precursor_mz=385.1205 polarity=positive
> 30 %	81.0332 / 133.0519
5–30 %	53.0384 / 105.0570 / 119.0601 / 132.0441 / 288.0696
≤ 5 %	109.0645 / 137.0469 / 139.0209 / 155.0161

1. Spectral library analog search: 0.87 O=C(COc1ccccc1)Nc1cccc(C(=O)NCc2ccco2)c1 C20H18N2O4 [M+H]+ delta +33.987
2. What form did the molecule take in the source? [M+H]+
3. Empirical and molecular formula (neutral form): C20H20N2O4S
4. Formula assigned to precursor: C20H21N2O4S+
5. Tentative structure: c1cc(C(=O)NCc2ccco2)ccc1N(C)S(=O)(=O)c1ccc(C)cc1
6. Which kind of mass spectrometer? Orbitrap ID-X
7. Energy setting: NCE 60
